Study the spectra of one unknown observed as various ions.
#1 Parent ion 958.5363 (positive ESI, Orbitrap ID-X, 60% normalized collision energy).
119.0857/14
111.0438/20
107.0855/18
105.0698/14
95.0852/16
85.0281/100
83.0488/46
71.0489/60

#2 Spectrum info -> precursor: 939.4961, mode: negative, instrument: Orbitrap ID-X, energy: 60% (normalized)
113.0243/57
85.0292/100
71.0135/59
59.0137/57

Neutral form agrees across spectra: 940.5025 from 958.5363 as [M+NH4]+; 940.5034 from 939.4961 as [M-H]-.
1. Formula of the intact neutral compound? C48H76O18
2. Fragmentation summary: from the [M-H]- precursor, 113.0243 C5H5O3-; 85.0292 C4H5O2-; 71.0135 C3H3O2-; 59.0137 C2H3O2-
3. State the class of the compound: Lipids and lipid-like molecules > Prenol lipids > Terpene glycosides
4. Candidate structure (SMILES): O(C1OC(C)C(OC2OC(C)C(O)C(O)C2O)C(O)C1O)C1C(O)C(CO)OC(OC2CCC3(C)C(CCC4(C)C3CC=C3C5C(C)C(C)CCC5(C(=O)O)CCC34C(=O)O)C2(C)C)C1O
